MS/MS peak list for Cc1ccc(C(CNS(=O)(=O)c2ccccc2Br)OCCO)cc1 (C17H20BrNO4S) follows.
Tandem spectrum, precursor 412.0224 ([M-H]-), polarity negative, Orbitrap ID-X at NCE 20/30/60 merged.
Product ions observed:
#m/z	height (%)
63.962	3
77.965	6
78.918	100
118.029	3
169.960	3
233.922	36
412.020	15
